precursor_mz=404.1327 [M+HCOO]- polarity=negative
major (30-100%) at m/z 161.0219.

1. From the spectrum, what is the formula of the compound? C17H20F3NO4
2. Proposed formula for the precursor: C18H21F3NO6-
3. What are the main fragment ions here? 161.0219 C7H4F3O-
4. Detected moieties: amide; alcohol; benzene ring; trifluoromethyl
5. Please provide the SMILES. C12(CCOCC1)C(O)CC2NC(=O)COc1ccccc1C(F)(F)F
6. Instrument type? Bruker timsTOF Pro 2
7. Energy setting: 60 eV
8. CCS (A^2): 198.9
